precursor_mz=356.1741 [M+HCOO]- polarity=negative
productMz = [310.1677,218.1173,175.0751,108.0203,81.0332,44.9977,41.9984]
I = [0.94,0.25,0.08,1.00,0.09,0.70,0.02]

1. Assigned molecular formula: C17H21N5O
2. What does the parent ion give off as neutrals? CH2O2 (formic acid from the adduct) to 310.1677
3. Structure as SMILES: NC1CC2CC(C(=O)Nc3cnn(Cc4cccnc4)c3)CC12
4. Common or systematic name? rac-(1R,5R,6S)-6-amino-N-{1-[(pyridin-3-yl)methyl]-1H-pyrazol-4-yl}bicyclo[3.2.0]heptane-3-carboxamide
5. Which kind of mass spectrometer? Orbitrap ID-X, MSn scans merged into one pseudo-MS2
6. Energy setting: NCE 15/20/40/60 merged
